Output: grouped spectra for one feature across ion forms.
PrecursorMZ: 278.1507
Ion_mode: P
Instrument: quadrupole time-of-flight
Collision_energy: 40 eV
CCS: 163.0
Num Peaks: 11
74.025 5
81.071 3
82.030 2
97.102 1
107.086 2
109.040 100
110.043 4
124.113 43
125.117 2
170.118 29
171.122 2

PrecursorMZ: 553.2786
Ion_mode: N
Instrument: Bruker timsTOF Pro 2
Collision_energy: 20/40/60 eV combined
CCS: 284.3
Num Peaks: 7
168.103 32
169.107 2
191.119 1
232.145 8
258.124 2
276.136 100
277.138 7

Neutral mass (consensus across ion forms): 277.1434 from 278.1507 as [M+H]+; 277.1429 from 553.2786 as [2M-H]-
Formula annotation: C14H19N3O3
Fragmentation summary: from the [2M-H]- precursor, 276.136 C14H18N3O3-; 232.145 C13H18N3O-; 168.103 C9H14NO2-
Translate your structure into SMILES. Cc1[nH]ncc1C(=O)N1C(C(=O)O)CC2CCCCC21
